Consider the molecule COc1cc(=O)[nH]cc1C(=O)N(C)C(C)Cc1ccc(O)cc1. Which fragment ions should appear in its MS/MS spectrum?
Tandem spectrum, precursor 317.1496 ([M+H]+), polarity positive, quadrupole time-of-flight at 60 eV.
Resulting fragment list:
medium: 77.040 [C6H5+], 152.035 [C7H6NO3+], 94.030 [C5H4NO+], 78.035 [C5H4N+], 121.065 [C8H9O+] | tall: 107.050 [C7H7O+], 108.045 [C6H6NO+], 124.040 [C6H6NO2+]
